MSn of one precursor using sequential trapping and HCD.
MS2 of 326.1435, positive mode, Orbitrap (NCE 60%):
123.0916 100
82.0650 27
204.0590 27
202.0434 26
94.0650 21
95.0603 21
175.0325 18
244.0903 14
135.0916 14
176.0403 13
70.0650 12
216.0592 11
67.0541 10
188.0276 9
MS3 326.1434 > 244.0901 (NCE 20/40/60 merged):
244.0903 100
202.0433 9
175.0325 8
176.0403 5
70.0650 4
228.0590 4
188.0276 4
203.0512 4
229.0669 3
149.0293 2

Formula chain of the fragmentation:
C17H20N5S+ -(C4H6N2)-> C13H14N3S+
Which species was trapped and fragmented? [M+H]+. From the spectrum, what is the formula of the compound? C17H19N5S. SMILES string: c1(N2CC(Cn3ccnc3C)C2)ncnc2sc3c(c12)CCC3.
